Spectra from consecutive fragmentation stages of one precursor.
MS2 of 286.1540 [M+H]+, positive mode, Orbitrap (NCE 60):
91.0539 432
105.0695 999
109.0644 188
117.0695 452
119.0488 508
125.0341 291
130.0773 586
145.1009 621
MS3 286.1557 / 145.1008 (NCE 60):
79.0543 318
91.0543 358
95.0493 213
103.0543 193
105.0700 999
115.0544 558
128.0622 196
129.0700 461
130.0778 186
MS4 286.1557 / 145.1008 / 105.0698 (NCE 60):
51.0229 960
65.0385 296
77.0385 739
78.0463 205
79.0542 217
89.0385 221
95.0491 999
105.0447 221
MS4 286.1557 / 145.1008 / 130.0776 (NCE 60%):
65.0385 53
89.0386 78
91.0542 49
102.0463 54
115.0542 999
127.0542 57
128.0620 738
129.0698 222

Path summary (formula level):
C16H20N3O2+, minus C5H7N3O2 gives C11H13+, minus C3H4 gives C8H9+
C16H20N3O2+, minus C5H7N3O2 gives C11H13+, minus CH3 gives C10H10+
FORMULA	C16H19N3O2
SMILES	Cc1cc(NC(=O)N2CCC(c3ccccc3C)C2)no1
